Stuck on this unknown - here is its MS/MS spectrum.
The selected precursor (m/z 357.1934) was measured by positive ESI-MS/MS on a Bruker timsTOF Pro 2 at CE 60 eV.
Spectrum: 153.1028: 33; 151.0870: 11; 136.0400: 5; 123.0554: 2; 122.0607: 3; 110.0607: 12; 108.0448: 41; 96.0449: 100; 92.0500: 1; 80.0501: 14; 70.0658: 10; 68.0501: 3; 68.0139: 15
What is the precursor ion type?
[M+H]+
Mass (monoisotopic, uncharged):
356.1848
Ion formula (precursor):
C19H25N4O3+
Which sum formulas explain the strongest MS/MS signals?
153.1028 C8H13N2O+; 151.0870 C8H11N2O+; 110.0607 C6H8NO+; 108.0448 C6H6NO+; 96.0449 C5H6NO+; 80.0501 C5H6N+; 70.0658 C4H8N+; 68.0139 C3H2NO+
Deduce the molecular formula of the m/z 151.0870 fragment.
C8H11N2O+
Loss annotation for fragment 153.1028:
C11H12N2O2
Can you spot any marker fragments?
70.0658 = pyrrolinium (proline/pyrrolidine immonium)
Top-ranked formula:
C19H24N4O3
DBE:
10
Substructures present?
amide; tertiary amine; pyridine; pyrrolidine
2D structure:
CN(C)Cc1cc(OC2CCN(C(=O)c3conc3C3CC3)C2)ccn1
